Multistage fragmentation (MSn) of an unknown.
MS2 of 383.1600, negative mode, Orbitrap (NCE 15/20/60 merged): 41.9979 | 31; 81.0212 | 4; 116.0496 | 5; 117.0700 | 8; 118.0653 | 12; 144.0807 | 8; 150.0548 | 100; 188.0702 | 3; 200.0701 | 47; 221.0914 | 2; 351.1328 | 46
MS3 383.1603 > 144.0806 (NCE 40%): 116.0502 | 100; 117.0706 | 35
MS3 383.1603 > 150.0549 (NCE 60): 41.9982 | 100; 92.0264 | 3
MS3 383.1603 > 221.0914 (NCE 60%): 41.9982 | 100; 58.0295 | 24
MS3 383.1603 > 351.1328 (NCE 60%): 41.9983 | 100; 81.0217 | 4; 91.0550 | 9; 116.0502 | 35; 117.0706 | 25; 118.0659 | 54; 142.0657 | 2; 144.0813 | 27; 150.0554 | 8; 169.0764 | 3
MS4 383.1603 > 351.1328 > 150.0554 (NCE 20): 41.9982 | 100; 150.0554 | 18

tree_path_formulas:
C21H23N2O5- -(C13H15NO3)-> C8H8NO2-
C21H23N2O5- -(CH4O)-> C20H19N2O4- -(C12H11NO2)-> C8H8NO2-
- Which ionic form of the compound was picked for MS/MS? [M-H]-
- Molecular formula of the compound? C21H24N2O5
- Enter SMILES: COC(=O)C(Cc1ccccc1)NC(=O)CCNC(=O)c1cccc(OC)c1
